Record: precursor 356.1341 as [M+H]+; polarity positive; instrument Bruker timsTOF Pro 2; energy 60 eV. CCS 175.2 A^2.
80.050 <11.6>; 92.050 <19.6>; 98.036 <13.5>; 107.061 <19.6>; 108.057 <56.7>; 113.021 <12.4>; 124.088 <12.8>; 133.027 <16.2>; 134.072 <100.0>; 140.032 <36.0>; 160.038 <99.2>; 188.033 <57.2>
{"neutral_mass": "355.1256", "formula": "C15H16F3N5O2", "precursor_ion": "C15H17F3N5O2+", "fragments": "188.033 C8H5F3NO+, 160.038 C7H5F3N+", "smiles": "O=C(Cc1cnccc1C(F)(F)F)NCC1CCC(c2ncn[nH]2)O1"}
